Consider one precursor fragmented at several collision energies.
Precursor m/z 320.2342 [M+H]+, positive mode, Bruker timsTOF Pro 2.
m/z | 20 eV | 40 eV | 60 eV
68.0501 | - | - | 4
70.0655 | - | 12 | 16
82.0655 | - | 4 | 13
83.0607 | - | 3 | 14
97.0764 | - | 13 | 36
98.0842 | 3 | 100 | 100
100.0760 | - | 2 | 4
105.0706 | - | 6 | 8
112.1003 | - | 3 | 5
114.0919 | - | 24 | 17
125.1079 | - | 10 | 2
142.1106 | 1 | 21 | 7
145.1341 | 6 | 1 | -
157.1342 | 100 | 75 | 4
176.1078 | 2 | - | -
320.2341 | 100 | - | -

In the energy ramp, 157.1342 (C8H17N2O+) starts as the base peak and 98.0842 (C5H10N2+) ends as it.
FRAGMENTS: 157.1342 C8H17N2O+, 142.1106 C7H14N2O+, 125.1079 C7H13N2+, 114.0919 C6H12NO+, 98.0842 C5H10N2+, 97.0764 C5H9N2+, 83.0607 C4H7N2+, 82.0655 C5H8N+
FORMULA: C18H29N3O2
SMILES: c1ccccc1C(C)NC(=O)CCN1CCN(CCOC)CC1
